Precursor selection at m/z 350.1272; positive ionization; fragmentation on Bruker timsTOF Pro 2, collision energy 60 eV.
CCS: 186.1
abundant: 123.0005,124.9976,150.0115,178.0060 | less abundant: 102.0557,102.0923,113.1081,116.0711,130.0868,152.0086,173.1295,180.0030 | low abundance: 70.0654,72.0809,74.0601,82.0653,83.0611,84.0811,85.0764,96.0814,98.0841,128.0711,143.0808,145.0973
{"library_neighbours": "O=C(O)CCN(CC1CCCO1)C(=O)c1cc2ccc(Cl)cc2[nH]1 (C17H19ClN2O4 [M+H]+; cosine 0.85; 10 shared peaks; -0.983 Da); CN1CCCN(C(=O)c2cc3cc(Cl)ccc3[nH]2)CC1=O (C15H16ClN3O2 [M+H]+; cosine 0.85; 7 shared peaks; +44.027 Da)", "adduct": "[M+H]+", "candidate_formulas": "C17H20ClN3O3 (+1.7 ppm), C15H16FN5O4 (+3.7 ppm), C10H19N7O5S (+8.8 ppm); 83 CHNOPSFCl formulas within 10 ppm", "formula": "C17H20ClN3O3", "fragments": "178.0060 C9H5ClNO+, 150.0115 C8H5ClN+, 113.1081 C6H13N2+", "rdbe": "9", "smiles": "COC(=O)CN1CCCN(C(=O)c2cc3ccc(Cl)cc3[nH]2)CC1"}
